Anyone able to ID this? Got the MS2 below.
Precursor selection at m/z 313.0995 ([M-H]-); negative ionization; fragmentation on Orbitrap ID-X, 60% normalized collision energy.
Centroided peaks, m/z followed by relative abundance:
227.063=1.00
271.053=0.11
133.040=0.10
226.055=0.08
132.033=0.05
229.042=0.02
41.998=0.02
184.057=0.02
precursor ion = C17H14FN2O3-
formula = C17H15FN2O3
smiles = CC(C)OC(=O)c1ccc2c(c1)[nH]c(=O)n2-c1ccc(F)cc1
